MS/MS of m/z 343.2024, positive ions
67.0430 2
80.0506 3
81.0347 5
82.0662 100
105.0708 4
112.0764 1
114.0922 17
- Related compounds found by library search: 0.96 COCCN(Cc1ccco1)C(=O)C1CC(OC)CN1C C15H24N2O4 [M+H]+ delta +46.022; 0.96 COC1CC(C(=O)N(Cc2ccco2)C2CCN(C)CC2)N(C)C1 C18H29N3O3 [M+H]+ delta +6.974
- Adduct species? [M+H]+
- Exact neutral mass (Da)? 342.1943
- What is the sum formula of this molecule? C20H26N2O3
- Which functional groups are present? amide; methoxy; tertiary amine; benzene ring; pyrrolidine; furan
- Translate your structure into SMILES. COC1CC(C(=O)N(Cc2cccc(C)c2)Cc2ccco2)N(C)C1
- Instrument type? Bruker timsTOF Pro 2
- Collision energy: 60 eV
- CCS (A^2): 182.1
